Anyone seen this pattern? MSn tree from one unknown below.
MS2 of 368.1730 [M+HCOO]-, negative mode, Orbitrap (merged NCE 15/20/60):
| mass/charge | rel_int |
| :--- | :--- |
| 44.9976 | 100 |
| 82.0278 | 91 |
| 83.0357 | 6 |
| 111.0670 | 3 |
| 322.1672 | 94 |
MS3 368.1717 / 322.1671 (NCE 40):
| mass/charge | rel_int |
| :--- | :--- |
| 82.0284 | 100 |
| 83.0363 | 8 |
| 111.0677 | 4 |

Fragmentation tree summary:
C19H22N5O3-, minus CH2O2 gives C18H20N5O-
State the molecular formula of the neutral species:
C18H21N5O
SMILES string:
CCOc1ccc(CNc2ccc(CNc3ncn[nH]3)cc2)cc1
Library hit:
N-{4-[(4-ethoxybenzyl)amino]benzyl}-1H-1,2,4-triazol-5-amine
